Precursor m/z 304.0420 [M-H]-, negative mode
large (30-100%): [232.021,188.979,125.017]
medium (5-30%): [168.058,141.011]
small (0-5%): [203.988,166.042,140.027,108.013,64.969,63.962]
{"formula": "C12H16ClNO4S", "precursor_ion": "C12H15ClNO4S-", "fragments": "232.021 C9H11ClNO2S-; 188.979 C7H6ClO2S-; 125.017 C7H6Cl-", "groups": "carboxylic acid; sulfonamide; benzene ring; aryl chloride", "smiles": "CCN(C(C)C(=O)O)S(=O)(=O)c1ccc(Cl)c(C)c1", "instrument": "Bruker timsTOF Pro 2", "collision_energy": "40 eV", "ccs": "165.1"}
